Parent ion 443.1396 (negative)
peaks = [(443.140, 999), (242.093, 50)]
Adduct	[M-H]-
Formula	C21H24N4O5S
Name	N-(4-METHOXY-2-METHYLPHENYL)-2-METHYL-5-[4-(PYRROLIDINE-1-CARBONYL)-1H-PYRAZOL-5-YL]FURAN-3-SULFONAMIDE
Smiles	COc1ccc(NS(=O)(=O)c2cc(-c3[nH]ncc3C(=O)N3CCCC3)oc2C)c(C)c1
Instrument	Orbitrap ID-X
Collision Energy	20% (normalized)
